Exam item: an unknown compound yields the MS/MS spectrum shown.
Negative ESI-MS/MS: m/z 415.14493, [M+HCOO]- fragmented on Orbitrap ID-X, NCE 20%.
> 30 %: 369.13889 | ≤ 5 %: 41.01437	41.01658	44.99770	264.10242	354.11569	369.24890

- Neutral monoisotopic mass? 370.1463
- Which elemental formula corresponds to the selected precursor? C20H23N4O4S-
- What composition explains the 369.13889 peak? C19H21N4O2S-
- List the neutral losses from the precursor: CH2O2 (formic acid from the adduct) to 369.13889
- Top-ranked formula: C19H22N4O2S
- How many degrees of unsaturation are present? 11
- Predicted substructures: amide; methoxy; benzene ring; indole; piperidine; thiazole
- SMILES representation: COc1ccc2[nH]cc(CC(=O)NC3CCN(c4nccs4)CC3)c2c1
